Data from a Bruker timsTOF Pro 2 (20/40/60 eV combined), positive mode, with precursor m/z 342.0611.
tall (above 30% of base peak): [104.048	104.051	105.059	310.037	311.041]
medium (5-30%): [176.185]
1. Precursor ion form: [M+H]+
2. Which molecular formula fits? C15H13F2NO4S
3. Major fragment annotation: 311.041 C14H11F2NO3S+; 310.037 C14H10F2NO3S+; 104.048 C7H6N+
4. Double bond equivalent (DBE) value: 9
5. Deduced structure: COC(=O)c1ccc(C)c(NS(=O)(=O)c2ccc(F)cc2F)c1
